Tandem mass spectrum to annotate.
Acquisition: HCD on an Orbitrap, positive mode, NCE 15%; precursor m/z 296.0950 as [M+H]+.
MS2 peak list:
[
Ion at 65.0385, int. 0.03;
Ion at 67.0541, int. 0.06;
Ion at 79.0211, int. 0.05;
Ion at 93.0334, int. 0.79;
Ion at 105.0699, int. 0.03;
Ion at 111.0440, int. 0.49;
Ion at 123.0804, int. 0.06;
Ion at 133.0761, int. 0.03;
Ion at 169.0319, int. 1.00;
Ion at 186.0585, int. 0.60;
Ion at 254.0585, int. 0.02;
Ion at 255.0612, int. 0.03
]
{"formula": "C14H17NO4S", "rdbe": "7", "groups": "carboxylic acid, sulfonamide, benzene ring", "smiles": "Cc1ccc(S(=O)(=O)NC2C=CC(C(=O)O)C2)cc1C"}
